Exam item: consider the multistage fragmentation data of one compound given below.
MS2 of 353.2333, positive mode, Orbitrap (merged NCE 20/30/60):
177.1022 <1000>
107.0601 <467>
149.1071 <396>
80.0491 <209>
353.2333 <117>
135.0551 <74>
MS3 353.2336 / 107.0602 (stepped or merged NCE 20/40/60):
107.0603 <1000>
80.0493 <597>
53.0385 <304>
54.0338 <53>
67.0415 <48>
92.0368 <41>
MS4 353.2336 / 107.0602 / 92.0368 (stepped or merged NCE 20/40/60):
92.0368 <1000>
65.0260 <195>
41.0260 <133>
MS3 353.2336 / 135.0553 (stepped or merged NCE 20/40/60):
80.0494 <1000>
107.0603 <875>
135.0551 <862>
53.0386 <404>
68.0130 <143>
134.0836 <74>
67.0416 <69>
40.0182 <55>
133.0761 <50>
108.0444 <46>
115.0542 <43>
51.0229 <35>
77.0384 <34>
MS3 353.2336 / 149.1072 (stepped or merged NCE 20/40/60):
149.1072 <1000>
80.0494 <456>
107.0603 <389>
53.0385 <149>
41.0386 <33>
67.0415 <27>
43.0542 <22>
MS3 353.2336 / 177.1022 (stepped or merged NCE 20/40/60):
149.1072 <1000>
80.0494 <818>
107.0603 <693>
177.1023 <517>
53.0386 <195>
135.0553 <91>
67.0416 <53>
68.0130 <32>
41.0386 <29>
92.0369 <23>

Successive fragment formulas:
C21H29N4O+, minus C15H22N2O gives C6H7N2+, minus CH3 gives C5H4N2+
C21H29N4O+, minus C14H22N2 gives C7H7N2O+
C21H29N4O+, minus C12H16N2O gives C9H13N2+
C21H29N4O+, minus C11H16N2 gives C10H13N2O+
Adduct	[M+H]+
Formula	C21H28N4O
Smiles	CCCn1ncc(C(=O)NCC2CCN(c3ccccc3)C2)c1C1CC1
